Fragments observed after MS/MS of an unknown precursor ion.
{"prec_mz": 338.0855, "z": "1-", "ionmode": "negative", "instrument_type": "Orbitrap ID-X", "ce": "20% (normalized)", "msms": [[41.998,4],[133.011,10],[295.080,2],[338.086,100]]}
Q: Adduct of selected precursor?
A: [M-H]-
Q: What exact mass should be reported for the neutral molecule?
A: 339.0929
Q: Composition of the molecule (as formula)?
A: C19H17NO3S
Q: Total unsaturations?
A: 12
Q: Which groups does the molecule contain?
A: ester; amide; benzene ring; thiophene
Q: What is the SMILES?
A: CCCOC(=O)c1ccc(NC(=O)c2csc3ccccc23)cc1
